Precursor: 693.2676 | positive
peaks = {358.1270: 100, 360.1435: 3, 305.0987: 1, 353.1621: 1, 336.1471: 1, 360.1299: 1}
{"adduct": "[2M+Na]+", "formula": "C18H17N5O2", "fragments": "358.1270 C18H17N5NaO2+", "instrument": "Bruker timsTOF Pro 2", "collision_energy": "40 eV", "ccs": "267.6"}
